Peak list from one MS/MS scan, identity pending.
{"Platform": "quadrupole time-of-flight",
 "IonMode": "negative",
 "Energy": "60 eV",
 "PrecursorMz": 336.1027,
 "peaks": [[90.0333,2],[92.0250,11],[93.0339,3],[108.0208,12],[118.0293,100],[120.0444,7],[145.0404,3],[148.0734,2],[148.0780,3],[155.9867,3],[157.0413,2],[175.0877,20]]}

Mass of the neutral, [M-H]- basis: 336.1027 + 1.0073 = 337.1100 Da
How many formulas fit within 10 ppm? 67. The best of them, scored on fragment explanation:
C15H19N3O4S +1.0 ppm, 100%
C14H17FN5O2P -1.2 ppm, 99%
C9H20N7O3PS +4.1 ppm, 99%
C11H18F2N5O3P -4.6 ppm, 99%
Candidates C15H19N3O4S and C14H17FN5O2P share identical fragment coverage; final call C15H19N3O4S (+1.0 ppm, RDBE 8).
Fragment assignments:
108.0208 C4H2N3O-, loss of C11H16O3S
92.0250 C4H2N3-, loss of C11H16O4S
Annotation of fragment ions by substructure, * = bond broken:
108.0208 *Nc1cncn(*)c1=O
The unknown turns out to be N-(1-ethyl-6-oxo-1,6-dihydropyrimidin-5-yl)-4-(propan-2-yloxy)benzene-1-sulfonamide; its formula is C15H19N3O4S and its SMILES is CCn1cncc(NS(=O)(=O)c2ccc(OC(C)C)cc2)c1=O.
